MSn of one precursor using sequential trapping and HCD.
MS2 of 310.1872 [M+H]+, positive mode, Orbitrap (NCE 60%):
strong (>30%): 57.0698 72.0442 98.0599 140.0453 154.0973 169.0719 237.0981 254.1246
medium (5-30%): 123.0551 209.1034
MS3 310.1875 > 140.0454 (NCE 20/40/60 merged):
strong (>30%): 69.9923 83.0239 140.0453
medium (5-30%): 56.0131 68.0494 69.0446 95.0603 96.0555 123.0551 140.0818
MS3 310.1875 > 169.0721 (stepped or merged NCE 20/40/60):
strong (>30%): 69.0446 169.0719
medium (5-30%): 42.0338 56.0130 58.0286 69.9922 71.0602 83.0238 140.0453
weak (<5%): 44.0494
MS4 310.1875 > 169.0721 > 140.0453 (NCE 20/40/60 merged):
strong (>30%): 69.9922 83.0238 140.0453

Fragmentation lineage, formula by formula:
C14H24N5O3+ -(C9H18N2O)-> C5H6N3O2+
C14H24N5O3+ -(C8H15NO)-> C6H9N4O2+ -(CH3N)-> C5H6N3O2+
Question: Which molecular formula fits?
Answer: C14H23N5O3
Question: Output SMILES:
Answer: COc1nc(OC)nc(N2CCC(C(=O)NC(C)(C)C)C2)n1
Question: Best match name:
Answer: N-tert-butyl-1-(4,6-dimethoxy-1,3,5-triazin-2-yl)pyrrolidine-3-carboxamide
